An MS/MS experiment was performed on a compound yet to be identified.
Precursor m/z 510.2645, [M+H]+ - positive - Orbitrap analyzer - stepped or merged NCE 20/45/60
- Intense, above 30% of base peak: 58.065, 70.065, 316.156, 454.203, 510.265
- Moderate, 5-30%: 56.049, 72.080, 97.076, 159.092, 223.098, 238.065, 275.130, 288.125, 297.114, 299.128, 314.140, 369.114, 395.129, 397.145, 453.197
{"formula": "C26H35N7O2S", "groups": "tertiary amine; aniline nitrogen; sulfonamide; benzene ring; piperazine; pyrimidine", "smiles": "Cc1cnc(Nc2ccc(N3CCN(C)CC3)cc2)nc1Nc1cccc(S(=O)(=O)NC(C)(C)C)c1"}
